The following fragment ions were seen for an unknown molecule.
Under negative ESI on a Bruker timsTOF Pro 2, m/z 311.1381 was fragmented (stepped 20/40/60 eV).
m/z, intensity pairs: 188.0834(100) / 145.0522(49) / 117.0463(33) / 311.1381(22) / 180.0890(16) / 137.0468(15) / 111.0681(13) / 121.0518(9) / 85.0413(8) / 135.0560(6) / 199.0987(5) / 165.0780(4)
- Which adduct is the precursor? [M-H]-
- Which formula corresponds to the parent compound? C14H16N8O
- Functional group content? amide, benzene ring
- Name: N-[(5-methyl-1H-1,2,4-triazol-3-yl)methyl]-2-(5-phenyl-2H-1,2,3,4-tetrazol-2-yl)propanamide
- Please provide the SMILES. Cc1nc(CNC(=O)C(C)n2nnc(-c3ccccc3)n2)n[nH]1
